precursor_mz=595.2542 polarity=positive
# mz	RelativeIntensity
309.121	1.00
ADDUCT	[2M+Na]+
NEUTRAL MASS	286.1317
FORMULA	C16H18N2O3
FRAGMENTS	309.121 C16H18N2NaO3+
RDBE	9
INSTRUMENT	Bruker timsTOF Pro 2
COLLISION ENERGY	20/40/60 eV combined
CCS	231.2
